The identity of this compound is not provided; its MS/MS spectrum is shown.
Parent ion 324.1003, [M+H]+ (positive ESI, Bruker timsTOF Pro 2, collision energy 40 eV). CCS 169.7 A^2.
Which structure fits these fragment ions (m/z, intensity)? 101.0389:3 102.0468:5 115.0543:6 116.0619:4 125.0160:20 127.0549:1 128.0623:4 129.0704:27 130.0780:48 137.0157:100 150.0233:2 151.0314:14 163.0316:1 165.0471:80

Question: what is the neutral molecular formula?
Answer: C16H18ClNO4
Question: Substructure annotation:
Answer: carboxylic acid; amide; benzene ring; morpholine; aryl chloride
Question: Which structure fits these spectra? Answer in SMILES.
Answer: O=C(O)C1CN(C(=O)C2(c3ccc(Cl)cc3)CCC2)CCO1
